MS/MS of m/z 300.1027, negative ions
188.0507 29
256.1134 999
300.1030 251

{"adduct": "[M-H]-", "formula": "C12H19N3O4S", "fragments": "256.1134 C11H18N3O2S-", "groups": "carboxylic acid, sulfonamide, pyrrolidine, pyrazole", "smiles": "Cc1nn(C)c(C)c1S(=O)(=O)N1CC(C)C(C(=O)O)C1", "instrument": "Bruker timsTOF Pro 2", "collision_energy": "20 eV", "ccs": "162.6"}
